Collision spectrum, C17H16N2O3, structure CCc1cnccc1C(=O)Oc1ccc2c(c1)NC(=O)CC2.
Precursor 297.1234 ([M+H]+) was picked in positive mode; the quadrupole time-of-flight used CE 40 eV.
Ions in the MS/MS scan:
intense: 106.0653 107.0729. moderate: 79.0413 134.0597. faint: 269.1291.
CCS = 181.9
